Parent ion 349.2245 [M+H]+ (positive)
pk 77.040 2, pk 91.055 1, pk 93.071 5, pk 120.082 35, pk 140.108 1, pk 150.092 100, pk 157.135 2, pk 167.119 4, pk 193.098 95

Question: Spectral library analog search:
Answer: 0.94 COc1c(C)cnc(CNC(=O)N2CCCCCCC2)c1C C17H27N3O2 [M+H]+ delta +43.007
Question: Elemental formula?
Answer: C18H28N4O3
Question: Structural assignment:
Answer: COc1c(C)cnc(CNC(=O)NCCC(=O)NC2CCCC2)c1C
Question: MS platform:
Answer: Bruker timsTOF Pro 2
Question: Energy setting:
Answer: 40 eV
